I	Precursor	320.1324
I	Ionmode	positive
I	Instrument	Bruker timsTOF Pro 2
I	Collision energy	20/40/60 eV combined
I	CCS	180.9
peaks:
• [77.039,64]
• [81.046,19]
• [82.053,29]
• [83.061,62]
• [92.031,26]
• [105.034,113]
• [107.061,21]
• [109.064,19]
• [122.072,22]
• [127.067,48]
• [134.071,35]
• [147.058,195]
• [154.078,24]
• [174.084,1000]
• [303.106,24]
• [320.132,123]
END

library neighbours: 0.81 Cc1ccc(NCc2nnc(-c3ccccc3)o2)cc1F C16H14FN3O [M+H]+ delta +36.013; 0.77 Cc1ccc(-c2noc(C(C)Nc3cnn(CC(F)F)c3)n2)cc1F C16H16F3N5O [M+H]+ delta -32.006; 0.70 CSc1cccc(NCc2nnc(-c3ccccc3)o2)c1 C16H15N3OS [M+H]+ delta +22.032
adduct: [M+H]+
formula: C15H15F2N5O
precursor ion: C15H16F2N5O+
fragments: 174.084 C7H10F2N3+, 134.071 C7H8N3+, 83.061 C4H7N2+, 77.039 C6H5+
smiles: CC(Nc1cnn(CC(F)F)c1)c1nnc(-c2ccccc2)o1
